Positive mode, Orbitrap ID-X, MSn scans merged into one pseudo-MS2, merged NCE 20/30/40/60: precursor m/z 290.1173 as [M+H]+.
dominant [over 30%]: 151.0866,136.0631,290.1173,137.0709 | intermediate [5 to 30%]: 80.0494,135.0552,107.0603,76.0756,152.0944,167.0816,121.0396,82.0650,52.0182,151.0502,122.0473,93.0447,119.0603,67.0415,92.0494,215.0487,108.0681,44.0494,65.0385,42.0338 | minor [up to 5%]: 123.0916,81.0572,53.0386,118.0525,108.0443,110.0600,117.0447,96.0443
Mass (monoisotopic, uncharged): 289.1096. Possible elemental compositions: C11H16F5NO2 (-0.3 ppm), C11H19N3O4S (+1.4 ppm), C9H21F2N3OS2 (+2.1 ppm), C8H20FN3O5S (-2.6 ppm); 17 CHNOPSFCl formulas within 5 ppm. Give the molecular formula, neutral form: C11H19N3O4S. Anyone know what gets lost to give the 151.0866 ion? C3H9NO3S. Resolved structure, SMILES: CCNS(=O)(=O)c1cc(OC)ncc1NCCOC.
